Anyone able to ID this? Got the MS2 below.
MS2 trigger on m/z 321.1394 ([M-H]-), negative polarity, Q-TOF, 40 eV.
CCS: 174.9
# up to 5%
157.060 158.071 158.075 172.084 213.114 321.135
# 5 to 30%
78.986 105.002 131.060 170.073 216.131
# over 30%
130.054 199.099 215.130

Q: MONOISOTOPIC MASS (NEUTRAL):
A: 322.1463
Q: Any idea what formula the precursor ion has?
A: C15H21N4O2S-
Q: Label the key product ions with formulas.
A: 215.130 C12H15N4-; 199.099 C11H11N4-; 130.054 C8H6N2-
Q: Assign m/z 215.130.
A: C12H15N4-
Q: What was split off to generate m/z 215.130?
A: C3H6O2S
Q: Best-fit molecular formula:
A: C15H22N4O2S
Q: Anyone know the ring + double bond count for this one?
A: 7
Q: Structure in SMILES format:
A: CS(=O)(=O)CCN1CCN(Cc2ccc3cn[nH]c3c2)CC1
Q: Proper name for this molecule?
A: 6-{[4-(2-methanesulfonylethyl)piperazin-1-yl]methyl}-1H-indazole
